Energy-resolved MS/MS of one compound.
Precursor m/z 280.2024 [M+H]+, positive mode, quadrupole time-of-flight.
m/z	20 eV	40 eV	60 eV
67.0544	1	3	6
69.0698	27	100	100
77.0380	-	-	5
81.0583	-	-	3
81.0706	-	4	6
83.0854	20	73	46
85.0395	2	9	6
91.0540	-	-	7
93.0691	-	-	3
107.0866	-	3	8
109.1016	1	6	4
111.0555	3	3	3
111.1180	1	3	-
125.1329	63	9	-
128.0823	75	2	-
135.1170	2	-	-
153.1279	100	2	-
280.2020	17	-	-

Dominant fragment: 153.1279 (C10H17O+) at low energy, 69.0698 (C5H9+) at high energy.
1. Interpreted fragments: 153.1279 C10H17O+; 128.0823 C5H10N3O+; 125.1329 C9H17+; 83.0854 C6H11+; 69.0698 C5H9+
2. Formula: C15H25N3O2
3. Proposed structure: Cc1noc(C(C)NC(=O)CC2CCC(C)(C)CC2)n1
